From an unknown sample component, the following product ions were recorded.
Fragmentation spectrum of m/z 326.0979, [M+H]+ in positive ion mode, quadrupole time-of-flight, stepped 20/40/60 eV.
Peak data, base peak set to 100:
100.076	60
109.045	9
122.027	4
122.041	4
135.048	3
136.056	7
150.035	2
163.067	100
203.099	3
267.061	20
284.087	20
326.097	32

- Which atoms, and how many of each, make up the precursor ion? C14H17FN3O3S+
- Any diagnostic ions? 109.045 = fluorobenzyl
- What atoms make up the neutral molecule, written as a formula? C14H16FN3O3S
- Number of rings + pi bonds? 8
- Substructures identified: amide; benzene ring; imidazole; aryl fluoride
- Output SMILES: CC(=O)NCCCS(=O)(=O)c1nccn1-c1cccc(F)c1
